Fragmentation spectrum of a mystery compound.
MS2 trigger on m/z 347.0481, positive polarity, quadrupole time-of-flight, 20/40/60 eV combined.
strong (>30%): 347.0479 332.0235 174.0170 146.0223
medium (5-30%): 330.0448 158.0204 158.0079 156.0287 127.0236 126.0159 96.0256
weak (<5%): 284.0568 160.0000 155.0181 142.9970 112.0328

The [M+H]+ assignment implies a neutral mass of 347.0481 - 1.0073 = 346.0408 Da.
formula_candidates=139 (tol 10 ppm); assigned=C14H10F4N2O2S; error=+2.6 ppm; rdbe=9
Reading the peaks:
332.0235 C13H8F4N2O2S+, loss of a methyl radical (CH3)
284.0568 C13H8F4N2O+, loss of CH3OS
158.0204 C7H3F3N+, loss of C7H8FNO2S
Identification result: N-(3-fluoro-4-methanesulfinylphenyl)-6-(trifluoromethyl)pyridine-3-carboxamide (C14H10F4N2O2S) with SMILES CS(=O)c1ccc(NC(=O)c2ccc(C(F)(F)F)nc2)cc1F.
